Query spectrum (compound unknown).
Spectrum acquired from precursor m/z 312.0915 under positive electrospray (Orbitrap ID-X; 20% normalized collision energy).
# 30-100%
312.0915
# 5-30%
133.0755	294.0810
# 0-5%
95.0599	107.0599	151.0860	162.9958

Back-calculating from [M+H]+, 312.0915 - 1.0073 yields a neutral mass of 311.0842 Da.
Elemental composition C15H13N5OS (+0.5 ppm, RDBE 12), picked from 26 formulas within 5 ppm.
Candidate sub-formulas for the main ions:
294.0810 C15H12N5S+, loss of water (H2O)
133.0755 C8H9N2+, loss of C7H5N3OS
107.0599 C6H7N2+, loss of C9H7N3OS
Thus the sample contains N-[1-(pyridin-2-yl)azetidin-3-yl]-2,1,3-benzothiadiazole-5-carboxamide (C15H13N5OS), drawn as O=C(NC1CN(c2ccccn2)C1)c1ccc2nsnc2c1.
